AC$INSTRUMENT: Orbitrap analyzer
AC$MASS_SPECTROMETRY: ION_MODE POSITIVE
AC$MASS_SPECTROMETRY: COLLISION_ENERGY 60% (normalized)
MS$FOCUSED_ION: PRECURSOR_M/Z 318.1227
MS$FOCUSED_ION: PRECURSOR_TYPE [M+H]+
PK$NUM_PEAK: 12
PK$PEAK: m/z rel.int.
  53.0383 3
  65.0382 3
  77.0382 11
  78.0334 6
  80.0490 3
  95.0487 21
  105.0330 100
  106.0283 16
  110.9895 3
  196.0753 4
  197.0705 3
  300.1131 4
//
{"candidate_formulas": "C10H21ClFN3O5 (+0.1 ppm), C9H21FN3O6P (+0.7 ppm), C19H15N3O2 (-3.2 ppm), C13H20ClN3O4 (+3.8 ppm); 28 CHNOPSFCl formulas within 5 ppm", "formula": "C19H15N3O2", "fragments": "106.0283 C6H4NO+; 105.0330 C7H5O+; 77.0382 C6H5+", "smiles": "c1ccccc1C(=O)Nc1ccc(NC(=O)c2cccnc2)cc1"}
